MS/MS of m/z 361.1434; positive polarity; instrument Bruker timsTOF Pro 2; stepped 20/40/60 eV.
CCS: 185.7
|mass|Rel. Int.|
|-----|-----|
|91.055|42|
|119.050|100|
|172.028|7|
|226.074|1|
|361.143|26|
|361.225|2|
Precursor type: [M+H]+. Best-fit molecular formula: C18H21ClN4O2. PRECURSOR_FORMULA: C18H22ClN4O2+. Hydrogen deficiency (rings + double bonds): 10. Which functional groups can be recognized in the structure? amide; benzene ring; piperidine; aryl chloride. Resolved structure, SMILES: Cc1ccccc1C(=O)NC1CCN(c2cnn(C)c(=O)c2Cl)CC1.
